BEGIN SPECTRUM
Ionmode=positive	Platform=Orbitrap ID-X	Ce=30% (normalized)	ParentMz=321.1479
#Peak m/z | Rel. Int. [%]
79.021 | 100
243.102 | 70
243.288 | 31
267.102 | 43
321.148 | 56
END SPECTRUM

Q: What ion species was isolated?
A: [M+H-2H2O]+
Q: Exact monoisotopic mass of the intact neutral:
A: 356.1624
Q: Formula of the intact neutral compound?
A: C21H24O5
Q: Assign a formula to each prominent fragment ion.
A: 267.102 C17H15O3+; 243.102 C15H15O3+
Q: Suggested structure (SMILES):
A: COc1cc(CCc2ccccc2)c(C(=O)O)c2c1CC(C(C)(C)O)O2
